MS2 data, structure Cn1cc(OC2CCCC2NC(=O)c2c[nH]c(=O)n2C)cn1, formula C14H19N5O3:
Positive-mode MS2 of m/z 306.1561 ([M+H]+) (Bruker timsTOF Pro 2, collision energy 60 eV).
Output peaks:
big peaks:
99.0559 [C4H7N2O+], 84.0813 [C5H10N+]
mid-size peaks:
125.0358 [C5H5N2O2+], 98.0480, 67.0549 [C5H7+]
small peaks:
123.0556 [C6H7N2O+], 97.0393 [C4H5N2O+], 69.0455 [C3H5N2+]
Collision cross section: 174.2
